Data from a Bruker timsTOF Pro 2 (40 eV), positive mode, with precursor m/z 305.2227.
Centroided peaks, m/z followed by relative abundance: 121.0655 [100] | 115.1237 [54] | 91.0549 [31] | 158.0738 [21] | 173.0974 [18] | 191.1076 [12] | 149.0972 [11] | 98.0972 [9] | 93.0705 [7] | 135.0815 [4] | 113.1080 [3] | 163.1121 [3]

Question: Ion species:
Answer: [M+H]+
Question: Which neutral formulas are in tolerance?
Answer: C11H28N8S (-1.1 ppm), C18H28N2O2 (+1.1 ppm), C15H29FN2O3 (-2.6 ppm), C11H25FN8O (+6.2 ppm); 10 CHNOPSFCl formulas within 10 ppm
Question: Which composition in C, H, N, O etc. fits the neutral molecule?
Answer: C18H28N2O2
Question: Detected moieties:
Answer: amide, methoxy, secondary amine, benzene ring, piperazine
Question: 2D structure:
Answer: COc1ccccc1CC(C)CC(=O)N1CC(C)NC(C)C1
